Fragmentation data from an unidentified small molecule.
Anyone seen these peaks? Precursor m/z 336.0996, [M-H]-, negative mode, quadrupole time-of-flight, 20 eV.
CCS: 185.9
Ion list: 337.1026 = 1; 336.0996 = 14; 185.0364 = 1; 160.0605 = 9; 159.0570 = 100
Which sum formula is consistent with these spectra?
C18H15N3O4
Suggested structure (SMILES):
O=C(Cc1n[nH]c(=O)c2ccccc12)Nc1ccc2c(c1)OCCO2
